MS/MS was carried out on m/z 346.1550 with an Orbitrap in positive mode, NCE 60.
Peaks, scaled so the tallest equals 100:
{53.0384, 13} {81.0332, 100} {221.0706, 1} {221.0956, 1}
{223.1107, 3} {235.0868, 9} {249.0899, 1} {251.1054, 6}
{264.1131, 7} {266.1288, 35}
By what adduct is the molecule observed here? [M+H]+. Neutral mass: 345.1477. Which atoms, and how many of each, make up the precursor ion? C21H20N3O2+. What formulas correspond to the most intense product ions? 266.1288 C16H16N3O+, 81.0332 C5H5O+, 53.0384 C4H5+. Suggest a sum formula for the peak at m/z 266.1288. C16H16N3O+. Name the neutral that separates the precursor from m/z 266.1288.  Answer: C5H4O. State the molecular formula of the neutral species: C21H19N3O2. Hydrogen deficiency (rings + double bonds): 14. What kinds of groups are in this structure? methoxy; aniline nitrogen; benzene ring; furan; pyrimidine. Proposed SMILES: c1(-c2ccc(OC)cc2)nc(N(C)Cc2ccco2)c2ccccc2n1. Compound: N-[(FURAN-2-YL)METHYL]-2-(4-METHOXYPHENYL)-N-METHYLQUINAZOLIN-4-AMINE.
